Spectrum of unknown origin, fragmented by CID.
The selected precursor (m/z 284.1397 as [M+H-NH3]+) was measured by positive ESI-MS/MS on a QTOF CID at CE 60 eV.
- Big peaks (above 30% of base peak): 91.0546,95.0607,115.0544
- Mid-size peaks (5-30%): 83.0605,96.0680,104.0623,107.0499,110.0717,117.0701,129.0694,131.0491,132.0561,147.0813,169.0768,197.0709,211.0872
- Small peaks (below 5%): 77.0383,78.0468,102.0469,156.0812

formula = C16H20N4O2
smiles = O=C(NCc1cnn(C)c1)C1(N)CCc2c(OC)cccc21
